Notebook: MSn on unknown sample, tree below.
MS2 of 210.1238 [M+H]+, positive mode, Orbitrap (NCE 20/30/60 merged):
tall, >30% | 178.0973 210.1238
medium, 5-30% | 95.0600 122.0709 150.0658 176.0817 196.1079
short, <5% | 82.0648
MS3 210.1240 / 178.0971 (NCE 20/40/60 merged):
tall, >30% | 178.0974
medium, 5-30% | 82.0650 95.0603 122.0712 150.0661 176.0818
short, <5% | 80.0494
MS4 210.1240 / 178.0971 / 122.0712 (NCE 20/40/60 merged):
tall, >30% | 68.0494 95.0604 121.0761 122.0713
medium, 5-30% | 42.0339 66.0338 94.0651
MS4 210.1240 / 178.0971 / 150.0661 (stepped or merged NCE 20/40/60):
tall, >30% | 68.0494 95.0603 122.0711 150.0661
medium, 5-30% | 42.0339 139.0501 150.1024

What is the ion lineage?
C10H16N3O2+, minus CH4O gives C9H12N3O+, minus C3H4O gives C6H8N3+
C10H16N3O2+, minus CH4O gives C9H12N3O+, minus C2H4 gives C7H8N3O+
Give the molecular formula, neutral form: C10H15N3O2. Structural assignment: COC(=O)c1cnc(C2CCNCC2)[nH]1.
